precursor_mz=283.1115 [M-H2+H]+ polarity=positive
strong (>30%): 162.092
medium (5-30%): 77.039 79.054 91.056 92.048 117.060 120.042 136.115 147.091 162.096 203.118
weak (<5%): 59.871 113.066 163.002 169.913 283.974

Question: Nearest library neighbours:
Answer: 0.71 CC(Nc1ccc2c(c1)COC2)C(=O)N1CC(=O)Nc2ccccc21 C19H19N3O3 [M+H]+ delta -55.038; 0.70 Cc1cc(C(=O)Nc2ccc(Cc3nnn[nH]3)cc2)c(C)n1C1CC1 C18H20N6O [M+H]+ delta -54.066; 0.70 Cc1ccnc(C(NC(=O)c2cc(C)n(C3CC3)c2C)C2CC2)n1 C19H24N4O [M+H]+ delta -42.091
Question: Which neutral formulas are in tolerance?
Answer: C13H20N2O3S (+1.4 ppm), C14H13FN6 (+4.6 ppm), C13H23ClF2S (+7.6 ppm), C12H23Cl2FN2 (-8.3 ppm); 30 CHNOPSFCl formulas within 10 ppm
Question: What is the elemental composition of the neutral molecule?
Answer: C13H20N2O3S
Question: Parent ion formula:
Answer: C13H19N2O3S+
Question: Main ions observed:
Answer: 203.118 C12H15N2O+; 162.092 C10H12NO+; 147.091 C9H11N2+; 120.042 C7H6NO+; 92.048 C6H6N+; 91.056 C7H7+; 79.054 C6H7+; 77.039 C6H5+
Question: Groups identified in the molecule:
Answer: amide, sulfone
Question: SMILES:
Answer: Cc1cc(C(=O)NCCS(C)(=O)=O)c(C)n1C1CC1
Question: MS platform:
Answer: Bruker timsTOF Pro 2
Question: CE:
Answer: 20/40/60 eV combined
